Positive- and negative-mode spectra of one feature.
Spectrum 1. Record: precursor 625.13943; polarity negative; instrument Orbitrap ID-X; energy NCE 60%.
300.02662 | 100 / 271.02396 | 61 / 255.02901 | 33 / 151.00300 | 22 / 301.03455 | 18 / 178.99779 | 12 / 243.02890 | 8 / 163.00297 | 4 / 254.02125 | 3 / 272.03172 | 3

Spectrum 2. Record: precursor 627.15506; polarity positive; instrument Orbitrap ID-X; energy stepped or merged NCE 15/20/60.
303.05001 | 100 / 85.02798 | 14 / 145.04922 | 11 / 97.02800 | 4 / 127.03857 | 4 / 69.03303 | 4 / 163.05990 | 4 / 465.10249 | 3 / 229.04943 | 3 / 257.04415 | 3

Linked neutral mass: 626.1467 from 625.13943 as [M-H]-; 626.1478 from 627.15506 as [M+H]+
- MolecularFormula: C27H30O17
- Which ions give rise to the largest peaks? from the [M-H]- precursor, 301.03455 C15H9O7-, 300.02662 C15H8O7-, 271.02396 C14H7O6-, 255.02901 C14H7O5-, 151.00300 C7H3O4-
- Name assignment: Quercetin 3-gentiobioside
- Structure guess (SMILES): c1(O)cc(O)c2c(=O)c(OC3OC(COC4OC(CO)C(O)C(O)C4O)C(O)C(O)C3O)c(-c3ccc(O)c(O)c3)oc2c1
- It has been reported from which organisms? Vicia faba, Vachellia tortilis, Arnica viscosa and 19 more
